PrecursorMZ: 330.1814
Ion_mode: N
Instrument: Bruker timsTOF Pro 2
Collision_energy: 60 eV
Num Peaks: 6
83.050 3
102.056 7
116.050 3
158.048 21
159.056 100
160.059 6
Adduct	[M-H]-
Formula	C18H25N3O3
Smiles	CCC(OC1CCCC1)C(=O)NC(C)c1ccc2[nH]c(=O)[nH]c2c1
